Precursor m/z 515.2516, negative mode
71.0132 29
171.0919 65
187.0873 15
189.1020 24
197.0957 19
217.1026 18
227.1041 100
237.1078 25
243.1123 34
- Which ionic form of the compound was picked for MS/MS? [M-H]-
- Computed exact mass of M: 516.2600
- Determine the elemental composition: C29H35F3N2O3
- What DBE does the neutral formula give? 12
- State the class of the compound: Benzenoids > Benzene and substituted derivatives > Trifluoromethylbenzenes
- Name: Siponimod
- Molecular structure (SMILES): CCc1cc(C(C)=NOCc2ccc(C3CCCCC3)c(C(F)(F)F)c2)ccc1CN1CC(C(=O)O)C1
- MS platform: Orbitrap ID-X
- Energy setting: NCE 60%
